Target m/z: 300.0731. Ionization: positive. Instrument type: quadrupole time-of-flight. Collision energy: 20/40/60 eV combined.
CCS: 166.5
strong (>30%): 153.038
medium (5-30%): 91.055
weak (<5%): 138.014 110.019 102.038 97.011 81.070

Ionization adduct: [M+H]+. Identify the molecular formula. C13H17NO3S2. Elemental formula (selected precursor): C13H18NO3S2+. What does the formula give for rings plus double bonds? 6. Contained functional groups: carboxylic acid, amide, thioether, thiophene. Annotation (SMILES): c1(C(=O)NC2(C(=O)O)CCSC2)cc(CC)c(C)s1.
